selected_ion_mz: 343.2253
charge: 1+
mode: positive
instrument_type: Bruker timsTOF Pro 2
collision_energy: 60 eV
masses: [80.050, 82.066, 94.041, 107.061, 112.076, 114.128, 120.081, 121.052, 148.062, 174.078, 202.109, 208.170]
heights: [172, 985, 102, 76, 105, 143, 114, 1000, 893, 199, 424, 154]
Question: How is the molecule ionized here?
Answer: [M+H]+
Question: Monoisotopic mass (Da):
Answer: 342.2168
Question: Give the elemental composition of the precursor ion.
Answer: C18H27N6O+
Question: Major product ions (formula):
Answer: 148.062 C6H6N5+, 121.052 C5H5N4+, 82.066 C5H8N+
Question: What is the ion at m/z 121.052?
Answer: C5H5N4+
Question: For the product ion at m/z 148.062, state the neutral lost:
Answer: C12H21NO
Question: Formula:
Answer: C18H26N6O
Question: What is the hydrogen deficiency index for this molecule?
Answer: 9
Question: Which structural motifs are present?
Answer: amide, aniline nitrogen, piperidine, long alkyl chain
Question: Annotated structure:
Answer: O=C(C1CCN(c2ccc3nncn3n2)CC1)N1CCCCCCC1
